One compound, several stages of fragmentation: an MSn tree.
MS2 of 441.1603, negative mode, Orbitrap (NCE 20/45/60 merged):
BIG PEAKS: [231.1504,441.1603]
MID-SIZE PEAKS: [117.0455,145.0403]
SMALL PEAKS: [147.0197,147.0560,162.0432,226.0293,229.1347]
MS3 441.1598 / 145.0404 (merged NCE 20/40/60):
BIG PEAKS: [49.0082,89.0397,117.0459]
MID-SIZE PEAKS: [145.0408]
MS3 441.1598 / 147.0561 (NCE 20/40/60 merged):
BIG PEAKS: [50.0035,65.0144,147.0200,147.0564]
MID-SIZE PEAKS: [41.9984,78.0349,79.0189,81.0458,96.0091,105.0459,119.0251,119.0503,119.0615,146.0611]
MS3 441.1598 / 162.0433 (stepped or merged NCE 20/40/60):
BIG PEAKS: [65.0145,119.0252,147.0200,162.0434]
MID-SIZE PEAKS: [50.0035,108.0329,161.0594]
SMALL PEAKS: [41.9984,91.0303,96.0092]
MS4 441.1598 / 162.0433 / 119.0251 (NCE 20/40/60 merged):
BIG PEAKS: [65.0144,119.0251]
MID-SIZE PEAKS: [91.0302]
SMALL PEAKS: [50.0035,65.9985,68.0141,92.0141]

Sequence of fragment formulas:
C22H25N4O4S-, minus C14H18N2O3S gives C8H7N2O-
1. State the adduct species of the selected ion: [M-H]-
2. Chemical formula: C22H26N4O4S
3. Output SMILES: Cc1cccc(CNC(=O)C2CCN(S(=O)(=O)c3ccc(-c4cc(C)[nH]n4)o3)CC2)c1
4. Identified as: 1-{[5-(3-METHYL-1H-PYRAZOL-5-YL)FURAN-2-YL]SULFONYL}-N-[(3-METHYLPHENYL)METHYL]PIPERIDINE-4-CARBOXAMIDE
